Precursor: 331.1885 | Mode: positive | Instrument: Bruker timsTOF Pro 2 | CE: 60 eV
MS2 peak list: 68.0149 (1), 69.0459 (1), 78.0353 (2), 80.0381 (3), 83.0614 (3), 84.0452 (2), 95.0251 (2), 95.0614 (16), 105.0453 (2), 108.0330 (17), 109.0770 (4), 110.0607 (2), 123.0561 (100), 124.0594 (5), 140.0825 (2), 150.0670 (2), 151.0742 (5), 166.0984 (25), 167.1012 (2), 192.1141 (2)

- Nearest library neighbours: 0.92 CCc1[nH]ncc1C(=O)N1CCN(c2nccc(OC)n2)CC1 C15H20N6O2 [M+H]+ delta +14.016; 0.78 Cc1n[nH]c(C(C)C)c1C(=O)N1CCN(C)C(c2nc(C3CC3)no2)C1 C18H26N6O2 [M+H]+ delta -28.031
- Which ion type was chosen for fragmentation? [M+H]+
- Formulas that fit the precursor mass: C16H22N6O2 (+2.4 ppm), C15H26N2O6 (+6.5 ppm), C13H28F2N2O3S (+7.1 ppm), C17H27FO5 (-9.2 ppm), C13H23F5N4 (-9.3 ppm); 38 CHNOPSFCl formulas within 10 ppm
- Based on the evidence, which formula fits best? C16H22N6O2
- Precursor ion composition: C16H23N6O2+
- For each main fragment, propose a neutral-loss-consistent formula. 166.0984 C8H12N3O+, 123.0561 C6H7N2O+, 95.0614 C5H7N2+
- What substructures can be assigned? amide; methoxy; piperazine; pyrazole; pyrimidine
- Structure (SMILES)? CCc1[nH]ncc1C(=O)N1CCN(c2nc(C)cc(OC)n2)CC1
